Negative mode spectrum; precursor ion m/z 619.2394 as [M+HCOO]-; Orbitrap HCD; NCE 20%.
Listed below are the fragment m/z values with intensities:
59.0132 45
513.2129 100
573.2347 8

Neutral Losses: CH2O2 (formic acid from the adduct) to 573.2347
Formula: C30H38O11
Np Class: Terpenoids / Triterpenoids
Smiles: CC(=O)OC1CC(O)C23COC(O)C1(C)C2CC(O)C1(C)C2C(=O)CC(c4ccoc4)C2(C)C(OC(C)=O)C(=O)C13
Name: Isochuanliansu
Main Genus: Melia
